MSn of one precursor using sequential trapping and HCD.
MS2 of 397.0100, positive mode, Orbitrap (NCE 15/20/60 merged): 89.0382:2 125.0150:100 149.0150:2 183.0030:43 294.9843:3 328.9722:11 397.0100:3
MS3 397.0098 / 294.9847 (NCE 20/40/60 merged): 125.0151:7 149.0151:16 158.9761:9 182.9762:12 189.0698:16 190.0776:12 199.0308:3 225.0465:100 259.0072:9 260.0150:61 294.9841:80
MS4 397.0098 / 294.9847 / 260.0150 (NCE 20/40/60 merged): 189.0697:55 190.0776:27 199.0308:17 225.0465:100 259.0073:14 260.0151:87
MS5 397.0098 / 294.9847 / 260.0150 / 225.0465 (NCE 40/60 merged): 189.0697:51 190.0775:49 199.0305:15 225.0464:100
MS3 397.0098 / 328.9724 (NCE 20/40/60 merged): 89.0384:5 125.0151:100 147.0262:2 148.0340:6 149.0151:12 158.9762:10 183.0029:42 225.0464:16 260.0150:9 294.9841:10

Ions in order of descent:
C18H16Cl3N2S+, minus C3H4N2 gives C15H12Cl3S+
1. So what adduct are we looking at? [M+H]+
2. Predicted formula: C18H15Cl3N2S
3. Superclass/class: Benzenoids > Benzene and substituted derivatives > Halobenzenes
4. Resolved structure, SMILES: C(C(SCc1ccc(Cl)cc1)c1ccc(Cl)cc1Cl)n1ccnc1
